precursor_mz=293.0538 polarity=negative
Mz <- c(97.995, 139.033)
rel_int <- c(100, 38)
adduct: [M-H]-
formula: C12H14N4OS2
precursor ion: C12H13N4OS2-
smiles: c1(NC(C)=O)nc(CSc2nccn2C2CC2)cs1
name: N-(4-{[(1-cyclopropyl-1H-imidazol-2-yl)sulfanyl]methyl}-1,3-thiazol-2-yl)acetamide
instrument: Bruker timsTOF Pro 2
collision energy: 40 eV
ccs: 163.1
